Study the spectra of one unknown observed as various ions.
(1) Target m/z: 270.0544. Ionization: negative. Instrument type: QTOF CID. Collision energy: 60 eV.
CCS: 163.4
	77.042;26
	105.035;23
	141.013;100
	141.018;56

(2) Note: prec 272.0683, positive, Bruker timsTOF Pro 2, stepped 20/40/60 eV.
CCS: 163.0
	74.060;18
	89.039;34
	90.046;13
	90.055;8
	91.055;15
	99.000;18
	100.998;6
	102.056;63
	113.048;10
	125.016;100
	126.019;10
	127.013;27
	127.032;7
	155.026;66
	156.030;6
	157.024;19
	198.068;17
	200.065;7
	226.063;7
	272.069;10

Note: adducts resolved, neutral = 271.0617 from 270.0544 as [M-H]-, 271.0610 from 272.0683 as [M+H]+.
FORMULA: C12H14ClNO4
FRAGMENTS: from the [M-H]- precursor, 141.013 C7H6ClO-; 105.035 C7H5O-
SMILES: Cc1cc(Cl)ccc1OCC(=O)N(C)CC(=O)O
NAME: 2-[2-(4-chloro-2-methylphenoxy)-N-methylacetamido]acetic acid
